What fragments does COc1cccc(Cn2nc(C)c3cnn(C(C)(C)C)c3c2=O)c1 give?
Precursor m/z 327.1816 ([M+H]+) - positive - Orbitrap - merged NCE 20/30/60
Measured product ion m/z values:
strong (>30%): 271.119 121.065
medium (5-30%): 327.181 163.061 91.054
weak (<5%): 152.045 95.049
